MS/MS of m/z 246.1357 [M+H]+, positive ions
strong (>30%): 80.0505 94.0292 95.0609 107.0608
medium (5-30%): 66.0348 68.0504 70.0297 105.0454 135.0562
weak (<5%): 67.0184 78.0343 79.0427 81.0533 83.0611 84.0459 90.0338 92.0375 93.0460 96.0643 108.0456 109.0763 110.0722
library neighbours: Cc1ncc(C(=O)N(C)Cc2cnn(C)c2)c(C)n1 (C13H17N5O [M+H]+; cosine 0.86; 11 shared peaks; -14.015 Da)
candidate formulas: C12H15N5O (+3.1 ppm), C10H20N3O2P (-3.6 ppm), C12H23NS2 (+5.0 ppm), C7H15F4N5 (+8.4 ppm), C11H19NO5 (+8.6 ppm); 8 CHNOPSFCl formulas within 10 ppm
formula: C12H15N5O
fragments: 107.0608 C6H7N2+, 95.0609 C5H7N2+, 80.0505 C5H6N+
groups: amide; pyrazole; pyrimidine
smiles: Cc1ncc(C(=O)NCc2c[nH]nc2C)c(C)n1
instrument: Bruker timsTOF Pro 2
collision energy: 60 eV
ccs: 163.5
